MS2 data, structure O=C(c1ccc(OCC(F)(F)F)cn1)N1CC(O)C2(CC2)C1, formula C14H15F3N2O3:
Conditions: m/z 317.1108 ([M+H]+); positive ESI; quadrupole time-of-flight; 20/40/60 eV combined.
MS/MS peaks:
+++ (30-100%): 176.0323, 204.0272, 299.1012
++ (5-30%): 93.0210, 156.0258, 233.0536, 317.1116
+ (0-5%): 76.0181, 101.0201, 128.0310, 194.0424, 221.0534
Ion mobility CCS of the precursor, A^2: 170.2
